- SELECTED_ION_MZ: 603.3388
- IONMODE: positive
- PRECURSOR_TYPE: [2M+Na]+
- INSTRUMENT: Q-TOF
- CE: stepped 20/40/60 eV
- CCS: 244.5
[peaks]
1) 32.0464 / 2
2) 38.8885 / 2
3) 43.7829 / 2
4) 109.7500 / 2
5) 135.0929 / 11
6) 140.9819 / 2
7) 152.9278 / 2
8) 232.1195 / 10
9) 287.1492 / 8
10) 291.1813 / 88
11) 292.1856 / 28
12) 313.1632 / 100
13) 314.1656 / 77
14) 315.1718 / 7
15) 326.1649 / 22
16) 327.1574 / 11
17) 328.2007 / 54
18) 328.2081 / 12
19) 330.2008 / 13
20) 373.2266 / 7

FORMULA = C15H22N4O2
SMILES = Cn1nc(CNC(=O)C23CNCC2COC3)cc1C1CC1
